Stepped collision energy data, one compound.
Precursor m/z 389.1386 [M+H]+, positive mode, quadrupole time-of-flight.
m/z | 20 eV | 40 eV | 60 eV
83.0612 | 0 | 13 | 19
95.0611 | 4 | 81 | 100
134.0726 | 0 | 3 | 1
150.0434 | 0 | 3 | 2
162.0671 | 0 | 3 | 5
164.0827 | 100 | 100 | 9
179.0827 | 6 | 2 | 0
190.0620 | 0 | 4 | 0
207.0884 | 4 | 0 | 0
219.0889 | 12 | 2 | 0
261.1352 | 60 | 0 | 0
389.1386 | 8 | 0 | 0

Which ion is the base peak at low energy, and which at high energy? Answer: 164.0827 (C8H10N3O+) and 95.0611 (C5H7N2+), respectively.
Fragments	261.1352 C13H17N4O2+; 164.0827 C8H10N3O+; 95.0611 C5H7N2+; 83.0612 C4H7N2+
Formula	C19H21ClN4O3
Smiles	Cc1cnn(Cc2cc(C(=O)NCC(CC)Oc3ccccc3Cl)no2)c1
Name	N-[2-(2-chlorophenoxy)butyl]-5-[(4-methyl-1H-pyrazol-1-yl)methyl]-1,2-oxazole-3-carboxamide
